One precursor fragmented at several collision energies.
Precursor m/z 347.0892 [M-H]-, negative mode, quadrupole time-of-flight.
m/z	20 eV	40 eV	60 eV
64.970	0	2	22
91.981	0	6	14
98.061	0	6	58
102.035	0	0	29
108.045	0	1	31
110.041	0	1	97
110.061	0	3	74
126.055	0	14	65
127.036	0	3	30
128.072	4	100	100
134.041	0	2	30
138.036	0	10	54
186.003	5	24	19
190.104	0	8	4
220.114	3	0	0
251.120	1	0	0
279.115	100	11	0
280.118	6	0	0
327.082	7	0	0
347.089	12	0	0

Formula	C14H18F2N2O4S
Smiles	c1ccc(F)c(CS(=O)(=O)NCC2(C(N)=O)CCOCC2)c1F
Name	4-{[(2,6-difluorophenyl)methanesulfonamido]methyl}oxane-4-carboxamide
